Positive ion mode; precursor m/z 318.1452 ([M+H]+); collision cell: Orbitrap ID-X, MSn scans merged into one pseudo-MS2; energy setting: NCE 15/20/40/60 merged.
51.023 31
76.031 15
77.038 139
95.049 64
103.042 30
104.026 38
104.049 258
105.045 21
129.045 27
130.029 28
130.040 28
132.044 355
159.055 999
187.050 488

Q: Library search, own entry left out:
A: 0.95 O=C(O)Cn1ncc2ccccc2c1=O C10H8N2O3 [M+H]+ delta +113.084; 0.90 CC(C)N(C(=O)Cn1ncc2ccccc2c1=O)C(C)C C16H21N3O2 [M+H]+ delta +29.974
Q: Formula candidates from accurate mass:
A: C16H19N3O4 (+1.2 ppm), C13H23ClF3NO2 (+3.1 ppm), C12H23F3NO3P (+3.7 ppm); 20 CHNOPSFCl formulas within 5 ppm
Q: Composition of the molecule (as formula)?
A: C16H19N3O4
Q: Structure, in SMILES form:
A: CC(C)CC(NC(=O)Cn1ncc2ccccc2c1=O)C(=O)O
